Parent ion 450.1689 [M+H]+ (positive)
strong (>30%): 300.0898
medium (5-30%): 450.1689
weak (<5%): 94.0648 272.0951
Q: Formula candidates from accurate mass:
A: C15H25F5N5O3P (+0.2 ppm), C24H24ClN5O2 (-0.5 ppm), C19H21F2N7O4 (-1.5 ppm), C15H30Cl2FN5O5 (+1.8 ppm), C13H26ClF6N5O3 (-2.7 ppm); 101 CHNOPSFCl formulas within 5 ppm
Q: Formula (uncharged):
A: C24H24ClN5O2
Q: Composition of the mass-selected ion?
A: C24H25ClN5O2+
Q: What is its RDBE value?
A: 15
Q: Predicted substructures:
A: amide, benzene ring, piperidine, aryl chloride
Q: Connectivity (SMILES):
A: CC(=O)Nc1ccc(NC(=O)C2CCCN(c3ccc(-c4ccc(Cl)cc4)nn3)C2)cc1
Q: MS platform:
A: Orbitrap ID-X
Q: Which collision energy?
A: 30% (normalized)
